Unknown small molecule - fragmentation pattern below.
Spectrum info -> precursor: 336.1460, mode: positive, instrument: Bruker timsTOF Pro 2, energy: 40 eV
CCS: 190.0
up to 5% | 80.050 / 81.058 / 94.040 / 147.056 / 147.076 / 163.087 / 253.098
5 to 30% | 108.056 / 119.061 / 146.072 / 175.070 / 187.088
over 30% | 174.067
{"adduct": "[M+H]+", "formula": "C18H17N5O2", "smiles": "Cc1nc2ccnn2c(C)c1C(=O)Nc1ccc2c(c1)CCC(=O)N2"}
